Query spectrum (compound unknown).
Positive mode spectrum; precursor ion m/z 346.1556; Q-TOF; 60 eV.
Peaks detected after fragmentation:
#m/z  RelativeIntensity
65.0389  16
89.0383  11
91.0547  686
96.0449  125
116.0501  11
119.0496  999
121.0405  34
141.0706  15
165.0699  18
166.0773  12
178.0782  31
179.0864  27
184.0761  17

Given [M+H]+, one obtains M = 346.1556 - 1.0073 = 345.1483 Da.
Taking C21H19N3O2 from the 59 candidates at 10 ppm (+1.7 ppm error, RDBE 14).
Subformula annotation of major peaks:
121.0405 C6H5N2O+, loss of C15H15NO
119.0496 C8H7O+, loss of C13H13N3O
91.0547 C7H7+, loss of C14H13N3O2; benzyl/tropylium
Fragment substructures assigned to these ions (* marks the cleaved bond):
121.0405 *C(=O)Nc1ccncc1
119.0496 *C(=O)c1ccccc1C
91.0547 *c1ccccc1C
Here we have 2-methyl-N-({3-[(pyridin-4-yl)carbamoyl]phenyl}methyl)benzamide, C21H19N3O2, whose SMILES is Cc1ccccc1C(=O)NCc1cccc(C(=O)Nc2ccncc2)c1.
